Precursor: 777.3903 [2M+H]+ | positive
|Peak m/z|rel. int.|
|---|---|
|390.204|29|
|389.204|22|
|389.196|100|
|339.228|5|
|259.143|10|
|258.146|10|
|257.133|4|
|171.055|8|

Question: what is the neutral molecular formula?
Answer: C23H24N4O2
Question: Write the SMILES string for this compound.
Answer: O=C(NC1CCN(C(=O)CCc2ccccc2)C1)c1ccc(-n2ccnc2)cc1
Question: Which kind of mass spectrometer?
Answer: Bruker timsTOF Pro 2
Question: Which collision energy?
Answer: stepped 20/40/60 eV
